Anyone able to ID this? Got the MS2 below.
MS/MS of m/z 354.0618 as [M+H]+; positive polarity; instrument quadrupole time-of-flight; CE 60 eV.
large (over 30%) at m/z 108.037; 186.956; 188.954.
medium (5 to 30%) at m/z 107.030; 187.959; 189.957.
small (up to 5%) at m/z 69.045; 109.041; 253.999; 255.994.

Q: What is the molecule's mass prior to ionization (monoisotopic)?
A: 353.0539
Q: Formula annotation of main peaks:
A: 186.956 C7H5BrF+; 108.037 C7H5F+; 107.030 C7H4F+
Q: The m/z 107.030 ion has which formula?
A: C7H4F+
Q: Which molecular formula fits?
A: C15H17BrFN3O
Q: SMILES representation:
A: COC1CC(c2ncc[nH]2)N(Cc2cccc(F)c2Br)C1
